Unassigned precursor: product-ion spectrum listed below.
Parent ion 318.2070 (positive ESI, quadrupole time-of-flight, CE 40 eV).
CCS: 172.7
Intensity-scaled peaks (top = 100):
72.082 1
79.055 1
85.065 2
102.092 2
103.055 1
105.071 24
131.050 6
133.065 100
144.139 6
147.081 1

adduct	[M+H]+
formula	C19H27NO3
smiles	CC(C)N(C(=O)CC1CCOc2ccccc21)C1CCOCC1
